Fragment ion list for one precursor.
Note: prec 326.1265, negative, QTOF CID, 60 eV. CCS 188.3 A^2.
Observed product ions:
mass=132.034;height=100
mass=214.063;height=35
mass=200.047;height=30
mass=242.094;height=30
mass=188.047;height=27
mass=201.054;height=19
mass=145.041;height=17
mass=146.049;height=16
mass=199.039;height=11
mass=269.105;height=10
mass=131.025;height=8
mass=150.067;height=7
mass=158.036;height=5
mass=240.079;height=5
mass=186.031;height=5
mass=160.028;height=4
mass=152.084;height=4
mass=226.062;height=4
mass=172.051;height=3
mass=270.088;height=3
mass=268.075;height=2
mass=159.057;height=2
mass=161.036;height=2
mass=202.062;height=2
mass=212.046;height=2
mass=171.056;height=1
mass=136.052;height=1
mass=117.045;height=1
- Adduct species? [M-H]-
- Anyone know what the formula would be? C16H17N5O3
- Deduced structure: Cc1noc(C2CCN(C(=O)c3ccc4[nH]c(=O)[nH]c4c3)CC2)n1
